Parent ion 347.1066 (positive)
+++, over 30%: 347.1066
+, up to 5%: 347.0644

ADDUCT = [M+H]+
CANDIDATE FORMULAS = C11H17F3N2O7 (+1.6 ppm), C14H19FN2O5S (-1.6 ppm), C18H14N6S (-2.1 ppm), C9H22N4O6S2 (+3.6 ppm); 47 CHNOPSFCl formulas within 5 ppm
FORMULA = C18H14N6S
PRECURSOR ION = C18H15N6S+
INSTRUMENT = Orbitrap ID-X
COLLISION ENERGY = 20% (normalized)
